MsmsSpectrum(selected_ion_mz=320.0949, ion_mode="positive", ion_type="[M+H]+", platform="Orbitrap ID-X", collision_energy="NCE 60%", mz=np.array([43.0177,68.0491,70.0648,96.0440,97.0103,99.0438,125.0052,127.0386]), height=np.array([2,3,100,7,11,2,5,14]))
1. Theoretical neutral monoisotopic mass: 319.0878
2. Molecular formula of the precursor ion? C16H18NO4S+
3. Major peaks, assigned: 127.0386 C6H7O3+; 125.0052 C6H5OS+; 97.0103 C5H5S+; 96.0440 C5H6NO+; 70.0648 C4H8N+
4. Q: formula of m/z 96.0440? C5H6NO+
5. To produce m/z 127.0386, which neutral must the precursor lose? C10H11NOS
6. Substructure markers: 70.0648 = pyrrolinium (proline/pyrrolidine immonium)
7. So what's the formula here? C16H17NO4S
8. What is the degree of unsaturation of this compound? 9
9. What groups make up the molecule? amide, pyrrolidine, thiophene
10. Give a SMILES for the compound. c1c(OC2CCN(C(=O)Cc3cccs3)C2)cc(C)oc1=O
